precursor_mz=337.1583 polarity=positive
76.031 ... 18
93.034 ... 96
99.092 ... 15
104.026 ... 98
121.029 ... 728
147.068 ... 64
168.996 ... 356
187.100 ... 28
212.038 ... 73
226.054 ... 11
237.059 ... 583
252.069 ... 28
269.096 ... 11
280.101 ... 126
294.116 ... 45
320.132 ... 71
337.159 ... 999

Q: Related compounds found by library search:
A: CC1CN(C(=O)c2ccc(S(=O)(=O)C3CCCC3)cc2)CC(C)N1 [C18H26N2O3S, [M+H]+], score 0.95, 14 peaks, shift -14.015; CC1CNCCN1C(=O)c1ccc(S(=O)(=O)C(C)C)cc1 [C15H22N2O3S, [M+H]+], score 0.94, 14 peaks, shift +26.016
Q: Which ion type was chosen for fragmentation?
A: [M+H]+
Q: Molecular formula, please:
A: C17H24N2O3S
Q: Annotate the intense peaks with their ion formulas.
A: 320.132 C17H22NO3S+, 280.101 C14H18NO3S+, 237.059 C12H13O3S+, 212.038 C9H10NO3S+, 168.996 C7H5O3S+, 147.068 C9H9NO+, 104.026 C7H4O+, 93.034 C6H5O+
Q: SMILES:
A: CC1CNCCN1C(=O)c1ccc(S(=O)(=O)C2CCCC2)cc1
Q: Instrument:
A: Bruker timsTOF Pro 2
Q: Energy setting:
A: 20/40/60 eV combined
Q: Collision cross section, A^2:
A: 191.5
